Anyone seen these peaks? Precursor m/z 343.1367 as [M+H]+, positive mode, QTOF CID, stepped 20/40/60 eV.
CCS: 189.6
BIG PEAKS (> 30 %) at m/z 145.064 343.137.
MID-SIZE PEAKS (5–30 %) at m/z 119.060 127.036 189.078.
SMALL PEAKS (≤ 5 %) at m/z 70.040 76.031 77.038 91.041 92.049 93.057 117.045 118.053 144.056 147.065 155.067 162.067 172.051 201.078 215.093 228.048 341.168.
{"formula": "C18H16F2N4O", "rdbe": "12", "smiles": "CC(Cc1c(F)cccc1F)NC(=O)c1cccc(-n2cncn2)c1"}
